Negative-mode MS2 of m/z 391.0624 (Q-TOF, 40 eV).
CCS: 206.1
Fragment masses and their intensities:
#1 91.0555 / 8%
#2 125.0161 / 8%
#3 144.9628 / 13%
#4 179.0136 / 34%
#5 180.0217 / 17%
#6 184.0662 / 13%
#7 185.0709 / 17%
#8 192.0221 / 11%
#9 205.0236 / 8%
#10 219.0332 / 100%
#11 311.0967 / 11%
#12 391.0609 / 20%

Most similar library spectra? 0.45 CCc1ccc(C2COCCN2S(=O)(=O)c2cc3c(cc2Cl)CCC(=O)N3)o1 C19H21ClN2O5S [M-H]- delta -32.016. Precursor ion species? [M-H]-. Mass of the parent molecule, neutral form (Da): 392.0694. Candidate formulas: C13H15F2N4O6P (-0.1 ppm), C19H18Cl2N2O3 (+0.6 ppm), C15H19ClF2N4S2 (-2.8 ppm); 212 CHNOPSFCl formulas within 10 ppm. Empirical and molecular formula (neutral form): C19H18Cl2N2O3. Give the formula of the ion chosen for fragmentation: C19H17Cl2N2O3-. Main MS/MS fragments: 311.0967 C18H16ClN2O-, 219.0332 C11H8ClN2O-, 192.0221 C10H7ClNO-, 180.0217 C9H7ClNO-, 144.9628 C6H3Cl2-, 91.0555 C7H7-. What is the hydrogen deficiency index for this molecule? 11. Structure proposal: O=C(O)c1ccc(CN2CCN(C(=O)c3c(Cl)cccc3Cl)CC2)cc1. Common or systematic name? 4-{[4-(2,6-dichlorobenzoyl)piperazin-1-yl]methyl}benzoic acid.
